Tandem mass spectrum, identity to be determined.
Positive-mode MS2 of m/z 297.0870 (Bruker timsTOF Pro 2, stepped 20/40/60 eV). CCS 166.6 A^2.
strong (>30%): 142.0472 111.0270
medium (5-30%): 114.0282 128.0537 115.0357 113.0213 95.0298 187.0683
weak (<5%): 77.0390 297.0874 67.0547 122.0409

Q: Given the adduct [M+H]+, what is the neutral mass? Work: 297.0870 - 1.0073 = 296.0797 Da.
The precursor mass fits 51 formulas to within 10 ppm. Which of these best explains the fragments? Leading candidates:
C14H14F2N2OS +0.8 ppm, 100%
C11H12F4N2O3 +4.5 ppm, 100%
C9H9FN8O3 +5.3 ppm, 100%
The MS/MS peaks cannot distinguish C14H14F2N2OS from C11H12F4N2O3. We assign C14H14F2N2OS (+0.8 ppm error, RDBE 8).
Proposed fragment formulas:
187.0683 C8H9F2N2O+, loss of C6H6S
142.0472 C7H6F2N+, loss of C7H9NOS
115.0357 C6H5F2+, loss of C8H10N2OS
114.0282 C6H4F2+, loss of C8H11N2OS
113.0213 C6H3F2+, loss of C8H12N2OS
77.0390 C6H5+, loss of C8H10F2N2OS; phenyl
Confirmed: O=C(CNc1cc(F)cc(F)c1)NCCc1cccs1 (C14H14F2N2OS).
